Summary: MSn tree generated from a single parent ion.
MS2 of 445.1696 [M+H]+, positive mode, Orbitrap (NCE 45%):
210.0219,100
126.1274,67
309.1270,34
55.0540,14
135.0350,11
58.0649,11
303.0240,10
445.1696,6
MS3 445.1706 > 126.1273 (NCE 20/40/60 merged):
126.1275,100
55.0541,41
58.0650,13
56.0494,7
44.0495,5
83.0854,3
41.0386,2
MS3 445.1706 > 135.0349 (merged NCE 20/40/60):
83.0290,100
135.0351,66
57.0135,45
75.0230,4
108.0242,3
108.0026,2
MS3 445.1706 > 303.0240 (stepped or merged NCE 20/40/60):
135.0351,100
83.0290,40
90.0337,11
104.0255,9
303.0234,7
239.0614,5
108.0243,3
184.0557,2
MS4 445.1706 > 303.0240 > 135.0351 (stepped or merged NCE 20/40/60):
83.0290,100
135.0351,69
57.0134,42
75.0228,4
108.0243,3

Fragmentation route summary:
C22H26FN4O3S+ -(C14H10FN3O3S)-> C8H16N+
C22H26FN4O3S+ -(C15H22N2O3S)-> C7H4FN2+
{"formula": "C22H25FN4O3S", "smiles": "c1cc(-c2noc(-c3ccccc3S(=O)(=O)NCCN3CCCCC3C)n2)ccc1F", "name": "2-[3-(4-FLUOROPHENYL)-1,2,4-OXADIAZOL-5-YL]-N-[2-(2-METHYLPIPERIDIN-1-YL)ETHYL]BENZENE-1-SULFONAMIDE"}
